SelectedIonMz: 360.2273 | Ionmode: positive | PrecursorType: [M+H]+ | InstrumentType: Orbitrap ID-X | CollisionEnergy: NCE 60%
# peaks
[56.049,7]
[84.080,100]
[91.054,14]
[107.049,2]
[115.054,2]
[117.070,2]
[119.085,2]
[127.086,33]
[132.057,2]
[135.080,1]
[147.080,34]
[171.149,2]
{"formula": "C20H29N3O3", "groups": "methoxy, tertiary amine, urea, benzene ring, morpholine, pyrrolidine", "smiles": "COc1cccc2c1CCC2NC(=O)N1CCCC1CN1CCOCC1"}
